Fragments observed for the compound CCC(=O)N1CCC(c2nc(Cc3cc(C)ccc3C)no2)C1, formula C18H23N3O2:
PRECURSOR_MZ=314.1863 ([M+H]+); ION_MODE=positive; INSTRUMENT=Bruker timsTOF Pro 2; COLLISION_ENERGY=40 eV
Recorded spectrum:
{(91.055,9%) "C7H7+"|(98.061,11%) "C5H8NO+"|(117.071,4%) "C9H9+"|(119.087,100%) "C9H11+"|(144.082,4%)|(145.087,6%)|(146.086,16%) "C9H10N2+"|(161.108,31%) "C10H13N2+"}
Ion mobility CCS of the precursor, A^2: 167.7
